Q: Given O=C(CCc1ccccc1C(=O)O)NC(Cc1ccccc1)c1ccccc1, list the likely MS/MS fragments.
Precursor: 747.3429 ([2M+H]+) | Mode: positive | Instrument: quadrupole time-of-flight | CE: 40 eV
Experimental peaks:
176.072 33 C10H10NO2+ / 176.084 5 / 181.102 100 C14H13+ / 194.082 5 C10H12NO3+ / 356.169 5 C24H22NO2+ / 374.176 42 C24H24NO3+
